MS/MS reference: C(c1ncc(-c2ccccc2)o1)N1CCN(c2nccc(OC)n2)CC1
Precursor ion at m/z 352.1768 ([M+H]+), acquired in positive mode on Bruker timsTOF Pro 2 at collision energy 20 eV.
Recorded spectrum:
103.055 6
152.083 19 C7H10N3O+
158.061 78 C10H8NO+
178.097 2 C9H12N3O+
193.109 4 C9H13N4O+
207.125 52 C10H15N4O+
309.135 3 C17H17N4O2+
352.178 100 C19H22N5O2+
